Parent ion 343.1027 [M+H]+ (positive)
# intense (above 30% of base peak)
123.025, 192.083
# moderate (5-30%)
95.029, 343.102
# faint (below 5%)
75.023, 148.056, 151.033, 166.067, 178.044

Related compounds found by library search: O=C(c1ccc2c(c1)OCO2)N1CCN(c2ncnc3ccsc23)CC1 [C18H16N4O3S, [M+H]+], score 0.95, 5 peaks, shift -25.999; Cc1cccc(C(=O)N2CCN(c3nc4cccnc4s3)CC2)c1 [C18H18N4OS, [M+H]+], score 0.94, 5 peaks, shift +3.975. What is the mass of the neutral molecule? 342.0951. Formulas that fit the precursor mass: C17H15FN4OS (+1.1 ppm), C9H16F6N4OS (+1.5 ppm), C13H24Cl2N2O2S (+5.5 ppm), C15H19ClN2O5 (-8.3 ppm); 89 CHNOPSFCl formulas within 10 ppm. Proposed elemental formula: C17H15FN4OS. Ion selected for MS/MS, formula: C17H16FN4OS+. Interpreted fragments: 192.083 C11H11FNO+, 123.025 C7H4FO+, 95.029 C6H4F+. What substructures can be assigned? amide; benzene ring; pyridine; piperazine; thiazole; aryl fluoride. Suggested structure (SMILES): O=C(c1cccc(F)c1)N1CCN(c2nc3cccnc3s2)CC1. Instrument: Bruker timsTOF Pro 2. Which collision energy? 40 eV. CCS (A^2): 183.1.
